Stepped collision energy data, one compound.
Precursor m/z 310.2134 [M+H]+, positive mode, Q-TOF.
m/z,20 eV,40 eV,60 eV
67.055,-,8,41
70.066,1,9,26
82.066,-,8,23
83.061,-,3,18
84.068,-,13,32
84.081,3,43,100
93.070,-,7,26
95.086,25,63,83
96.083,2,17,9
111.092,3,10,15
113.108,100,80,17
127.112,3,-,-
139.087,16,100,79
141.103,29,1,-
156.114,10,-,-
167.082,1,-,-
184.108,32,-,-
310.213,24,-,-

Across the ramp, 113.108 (C6H13N2+) is the base peak at the low end and 84.081 (C5H10N+) at the high end.
Key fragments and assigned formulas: 184.108 C8H14N3O2+, 141.103 C7H13N2O+, 139.087 C7H11N2O+, 113.108 C6H13N2+, 111.092 C6H11N2+, 96.083 C6H10N+, 95.086 C7H11+, 93.070 C7H9+
Give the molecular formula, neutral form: C16H27N3O3
Putative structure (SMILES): COCC1CCC(NC(=O)N2CCN(C3CC3)C(=O)C2)CC1
